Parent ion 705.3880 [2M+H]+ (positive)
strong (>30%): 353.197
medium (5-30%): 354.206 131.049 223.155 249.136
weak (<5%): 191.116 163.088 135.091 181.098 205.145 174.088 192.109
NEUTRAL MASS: 352.1899
FORMULA: C20H24N4O2
FRAGMENTS: 353.197 C20H25N4O2+; 249.136 C12H17N4O2+; 223.155 C11H19N4O+; 191.116 C11H15N2O+; 163.088 C9H11N2O+; 135.091 C8H11N2+; 131.049 C9H7O+
SMILES: Cn1ncc2c1CC(C(=O)N1CCNC(=O)CC1c1ccccc1)CC2
INSTRUMENT: Bruker timsTOF Pro 2
COLLISION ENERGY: stepped 20/40/60 eV
CCS: 262.7
